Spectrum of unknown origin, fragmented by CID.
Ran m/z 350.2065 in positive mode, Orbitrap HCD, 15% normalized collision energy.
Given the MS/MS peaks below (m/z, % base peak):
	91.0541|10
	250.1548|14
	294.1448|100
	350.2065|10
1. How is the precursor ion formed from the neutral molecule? [M+H]+
2. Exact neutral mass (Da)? 349.2002
3. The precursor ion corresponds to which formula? C18H28N3O4+
4. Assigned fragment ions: 294.1448 C14H20N3O4+; 250.1548 C13H20N3O2+; 91.0541 C7H7+
5. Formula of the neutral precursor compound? C18H27N3O4
6. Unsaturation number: 7
7. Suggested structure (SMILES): CC(C)(C)OC(=O)N1CCC(NC(=O)OCc2ccccc2)C(N)C1
